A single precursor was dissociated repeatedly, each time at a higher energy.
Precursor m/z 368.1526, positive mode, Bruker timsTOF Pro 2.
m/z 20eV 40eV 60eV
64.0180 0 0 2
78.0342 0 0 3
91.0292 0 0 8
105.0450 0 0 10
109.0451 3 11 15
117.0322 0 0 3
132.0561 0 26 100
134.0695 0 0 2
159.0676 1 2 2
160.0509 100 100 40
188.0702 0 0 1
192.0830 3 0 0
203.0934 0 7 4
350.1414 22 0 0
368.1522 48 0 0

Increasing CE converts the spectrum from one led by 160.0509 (C8H6N3O+) to one led by 132.0561 (C7H6N3+).
In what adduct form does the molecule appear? [M+H]+. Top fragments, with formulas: 350.1414 C19H17FN5O+, 160.0509 C8H6N3O+, 132.0561 C7H6N3+, 109.0451 C7H6F+, 105.0450 C6H5N2+. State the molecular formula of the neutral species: C19H18FN5O2. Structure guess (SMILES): Cn1cnc2cc(C(=O)NC3CCN(Cc4ccc(F)cc4)C3=O)cnc21.
